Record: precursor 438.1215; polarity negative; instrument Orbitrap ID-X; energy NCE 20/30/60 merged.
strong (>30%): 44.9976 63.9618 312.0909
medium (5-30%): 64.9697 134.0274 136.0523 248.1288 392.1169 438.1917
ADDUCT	[M+HCOO]-
FORMULA	C19H23NO6S
RDBE	9
SMILES	COc1ccc(CC(=O)N2CCC(S(=O)(=O)Cc3ccco3)C2)cc1OC
